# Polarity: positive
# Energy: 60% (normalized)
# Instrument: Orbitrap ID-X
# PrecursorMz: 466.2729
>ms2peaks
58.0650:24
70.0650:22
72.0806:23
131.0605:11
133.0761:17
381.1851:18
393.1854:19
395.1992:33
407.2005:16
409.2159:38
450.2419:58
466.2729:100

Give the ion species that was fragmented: [M+H]+
Formulas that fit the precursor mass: C23H41ClFNO5 (-0.2 ppm), C25H40FN3S2 (+1.8 ppm), C28H31N7 (+3.3 ppm); 52 CHNOPSFCl formulas within 5 ppm
So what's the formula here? C28H31N7
Rings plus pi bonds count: 17
Which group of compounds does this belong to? Organoheterocyclic compounds > Benzimidazoles > Phenylbenzimidazoles
Canonical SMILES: Cc1cc(N(C)C)ccc1-c1nc2ccc(-c3nc4ccc(N5CCN(C)CC5)cc4[nH]3)cc2[nH]1
Name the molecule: Methylproamine
